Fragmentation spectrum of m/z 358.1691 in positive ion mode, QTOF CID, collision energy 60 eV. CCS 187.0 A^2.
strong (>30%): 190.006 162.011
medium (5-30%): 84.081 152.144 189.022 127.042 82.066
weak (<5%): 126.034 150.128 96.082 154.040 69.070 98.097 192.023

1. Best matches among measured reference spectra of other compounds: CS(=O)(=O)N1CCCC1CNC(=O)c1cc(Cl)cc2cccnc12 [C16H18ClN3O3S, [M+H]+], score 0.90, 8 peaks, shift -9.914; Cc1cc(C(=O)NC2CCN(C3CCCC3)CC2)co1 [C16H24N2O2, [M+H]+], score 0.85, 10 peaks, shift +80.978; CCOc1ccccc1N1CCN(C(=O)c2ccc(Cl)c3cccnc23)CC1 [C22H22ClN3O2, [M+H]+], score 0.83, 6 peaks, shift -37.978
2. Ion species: [M+H]+
3. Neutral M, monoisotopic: 357.1608
4. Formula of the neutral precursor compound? C20H24ClN3O
5. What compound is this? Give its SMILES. O=C(NC1CCN(C2CCCC2)CC1)c1cc(Cl)cc2cccnc12
6. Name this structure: 6-chloro-N-(1-cyclopentylpiperidin-4-yl)quinoline-8-carboxamide
